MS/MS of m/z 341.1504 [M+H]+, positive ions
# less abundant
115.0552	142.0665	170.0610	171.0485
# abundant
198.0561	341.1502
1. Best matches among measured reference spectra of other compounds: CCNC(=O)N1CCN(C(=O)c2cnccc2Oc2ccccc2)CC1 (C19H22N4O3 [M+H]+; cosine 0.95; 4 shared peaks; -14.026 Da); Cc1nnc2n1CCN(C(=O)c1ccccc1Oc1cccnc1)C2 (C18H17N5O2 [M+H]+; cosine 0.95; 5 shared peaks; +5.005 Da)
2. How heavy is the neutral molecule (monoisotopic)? 340.1423
3. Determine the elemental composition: C19H20N2O4
4. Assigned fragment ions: 198.0561 C12H8NO2+, 170.0610 C11H8NO+, 142.0665 C10H8N+
5. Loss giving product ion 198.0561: C7H13NO2
6. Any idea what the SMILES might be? COC(=O)C1CN(C(=O)c2ccccc2Oc2cccnc2)CC1C
7. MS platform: Bruker timsTOF Pro 2
8. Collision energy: 20/40/60 eV combined
9. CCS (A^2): 175.3
